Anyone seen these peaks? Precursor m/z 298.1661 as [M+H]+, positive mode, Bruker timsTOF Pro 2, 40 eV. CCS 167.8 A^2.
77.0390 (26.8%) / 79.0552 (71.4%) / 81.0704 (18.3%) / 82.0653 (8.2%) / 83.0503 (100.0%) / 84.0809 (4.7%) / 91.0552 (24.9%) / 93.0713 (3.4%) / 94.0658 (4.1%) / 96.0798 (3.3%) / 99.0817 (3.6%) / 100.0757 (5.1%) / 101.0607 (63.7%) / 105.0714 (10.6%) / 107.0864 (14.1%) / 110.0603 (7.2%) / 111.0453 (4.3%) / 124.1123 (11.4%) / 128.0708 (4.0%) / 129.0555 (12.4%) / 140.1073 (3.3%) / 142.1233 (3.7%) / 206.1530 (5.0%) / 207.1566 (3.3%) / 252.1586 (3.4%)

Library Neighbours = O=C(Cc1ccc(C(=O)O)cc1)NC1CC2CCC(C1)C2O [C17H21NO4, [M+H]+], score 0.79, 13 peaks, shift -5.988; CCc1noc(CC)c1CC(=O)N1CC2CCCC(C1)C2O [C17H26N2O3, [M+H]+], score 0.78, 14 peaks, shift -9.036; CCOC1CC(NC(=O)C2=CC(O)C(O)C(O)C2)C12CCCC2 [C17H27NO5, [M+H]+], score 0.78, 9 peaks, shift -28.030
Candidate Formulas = C12H24FNO6 (+0.2 ppm), C16H19N5O (-0.5 ppm), C15H23NO5 (+4.0 ppm), C13H25F2NO2S (+4.8 ppm), C12H27NO5S (-7.3 ppm); 19 CHNOPSFCl formulas within 10 ppm
Formula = C15H23NO5
Rdbe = 5
Smiles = CC1CC(C(=O)NCC2CCC(C3CC3)O2)OC1C(=O)O
Name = rac-(2R,3R,5R)-5-{[(5-cyclopropyloxolan-2-yl)methyl]carbamoyl}-3-methyloxolane-2-carboxylic acid
